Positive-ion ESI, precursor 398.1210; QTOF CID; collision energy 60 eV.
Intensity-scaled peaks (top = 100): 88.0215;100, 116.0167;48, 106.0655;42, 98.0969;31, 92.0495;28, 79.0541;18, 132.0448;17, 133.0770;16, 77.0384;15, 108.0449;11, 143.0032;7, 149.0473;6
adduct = [M+H]+
candidate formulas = C17H23N3O4S2 (+1.8 ppm), C14H19ClF3N5O3 (+2.2 ppm), C15H28NO5PS2 (-2.3 ppm), C14H25ClN3O6P (-8.1 ppm), C20H16F5NO2 (+9.1 ppm); 158 CHNOPSFCl formulas within 10 ppm
formula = C17H23N3O4S2
smiles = CC1CCN(S(=O)(=O)c2ccc(NC(=O)CN3CSCC3=O)cc2)CC1
